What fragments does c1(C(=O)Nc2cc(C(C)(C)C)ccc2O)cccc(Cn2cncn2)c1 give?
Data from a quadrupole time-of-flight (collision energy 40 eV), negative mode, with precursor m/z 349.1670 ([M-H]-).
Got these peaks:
# m/z	Intensität	Zuordnung
68.0269	3	C2H2N3-
174.0562	13	C10H8NO2-
175.0644	18
190.0876	100	C11H12NO2-
250.1234	2	C17H16NO-
304.1464	21	C19H18N3O-
331.1569	4	C20H19N4O-
333.1365	4	C19H17N4O2-
349.1681	24	C20H21N4O2-
CCS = 196.7
